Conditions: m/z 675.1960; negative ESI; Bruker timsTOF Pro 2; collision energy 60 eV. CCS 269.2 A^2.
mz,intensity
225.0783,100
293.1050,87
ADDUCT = [2M-H]-
FORMULA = C17H14N4O4
SMILES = O=C(O)c1ccc(C(=O)Nc2cccc(-c3nc(C4CC4)n[nH]3)c2)o1
